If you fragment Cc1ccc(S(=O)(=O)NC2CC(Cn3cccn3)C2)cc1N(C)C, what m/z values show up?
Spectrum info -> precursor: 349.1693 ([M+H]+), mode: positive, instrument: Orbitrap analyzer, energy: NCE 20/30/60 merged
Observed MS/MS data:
# large [> 30 %]
349.1686; 135.0915; 134.0962; 67.0540
# medium [5–30 %]
281.1319; 152.1068; 119.0725; 93.0695; 91.0538; 81.0444; 69.0445; 65.0383
